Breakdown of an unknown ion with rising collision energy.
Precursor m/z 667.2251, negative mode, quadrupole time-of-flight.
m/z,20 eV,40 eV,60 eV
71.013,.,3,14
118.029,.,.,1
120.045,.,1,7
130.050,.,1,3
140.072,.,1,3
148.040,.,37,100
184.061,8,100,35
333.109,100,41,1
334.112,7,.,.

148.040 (C8H6NO2-) becomes the base peak at high energy, while 333.109 (C16H17N2O6-) holds that role at low energy.
Adduct: [2M-H]-
Fragments: 333.109 C16H17N2O6-, 184.061 C8H10NO4-, 148.040 C8H6NO2-, 71.013 C3H3O2-
Formula: C16H18N2O6
Smiles: O=C(O)C1COCCN1C(=O)CCN1C(=O)COc2ccccc21
